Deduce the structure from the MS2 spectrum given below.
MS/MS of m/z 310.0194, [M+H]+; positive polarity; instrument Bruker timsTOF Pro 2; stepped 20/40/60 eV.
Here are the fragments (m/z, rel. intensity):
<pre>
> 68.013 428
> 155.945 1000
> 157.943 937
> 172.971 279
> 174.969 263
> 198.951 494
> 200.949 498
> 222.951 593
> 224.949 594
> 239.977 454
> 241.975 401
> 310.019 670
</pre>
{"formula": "C12H12BrN3O2", "smiles": "CC(C)c1cc(C(=O)Nc2ncccc2Br)on1"}
